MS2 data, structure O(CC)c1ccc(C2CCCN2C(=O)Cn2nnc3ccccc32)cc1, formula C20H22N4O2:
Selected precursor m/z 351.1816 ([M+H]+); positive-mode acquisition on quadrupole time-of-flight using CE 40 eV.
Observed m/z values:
[70.0651,100] <C4H8N+> / [107.0492,100] <C7H7O+> / [232.1330,77] <C14H18NO2+> / [135.0804,53] <C9H11O+> / [147.0807,46] <C10H11O+> / [83.0727,19] <C5H9N+> / [175.1092,14] / [133.0659,13] <C9H9O+>
Ion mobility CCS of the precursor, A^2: 187.9
